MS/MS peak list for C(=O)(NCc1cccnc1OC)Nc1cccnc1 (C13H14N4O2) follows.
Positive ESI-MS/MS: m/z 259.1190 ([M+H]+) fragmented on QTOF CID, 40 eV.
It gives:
strong (>30%): 121.0405 [C6H5N2O+]
medium (5-30%): 78.0343 [C5H4N+] 92.0499 [C6H6N+] 95.0610 [C5H7N2+]
weak (<5%): 68.0498 [C4H6N+] 93.0457 [C5H5N2+] 94.0655 [C6H8N+] 122.0606 [C7H8NO+]
CCS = 162.9
